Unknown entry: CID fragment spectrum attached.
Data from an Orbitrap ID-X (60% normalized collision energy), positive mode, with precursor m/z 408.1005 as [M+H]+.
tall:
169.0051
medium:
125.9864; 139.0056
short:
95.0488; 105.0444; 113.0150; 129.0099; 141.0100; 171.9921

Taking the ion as [M+H]+, the neutral mass is 408.1005 - 1.0073 = 407.0932 Da.
Elemental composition C20H19ClFNO5 (-0.9 ppm, RDBE 11), picked from 101 formulas within 5 ppm.
Fragment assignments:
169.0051 C8H6ClO2+, loss of C12H14FNO3
129.0099 C6H6ClO+, loss of C14H14FNO4
125.9864 C6H3ClO+, loss of C14H17FNO4
113.0150 C6H6Cl+, loss of C14H14FNO5
95.0488 C6H7O+, loss of C14H13ClFNO4
The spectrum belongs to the C20H19ClFNO5 compound Clc1ccc(OC)c(C(=O)N2CC(Oc3ccccc3F)CC2C(=O)OC)c1.
